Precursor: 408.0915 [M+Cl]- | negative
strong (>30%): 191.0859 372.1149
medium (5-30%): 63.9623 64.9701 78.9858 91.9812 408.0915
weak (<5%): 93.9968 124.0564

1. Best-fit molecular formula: C16H24ClN3O3S
2. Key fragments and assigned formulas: 372.1149 C16H23ClN3O3S-; 191.0859 C7H15N2O2S-; 91.9812 CH2NO2S-; 78.9858 CH3O2S-; 64.9701 HO2S-
3. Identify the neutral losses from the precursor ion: ClH (hydrogen chloride) to 372.1149
4. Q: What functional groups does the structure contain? sulfonamide, urea, benzene ring, piperidine, aryl chloride
5. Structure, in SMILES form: CS(=O)(=O)NCC1CCCCN1C(=O)NCCc1ccc(Cl)cc1
6. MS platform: Orbitrap ID-X, MSn scans merged into one pseudo-MS2
7. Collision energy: NCE 15/20/40/60 merged
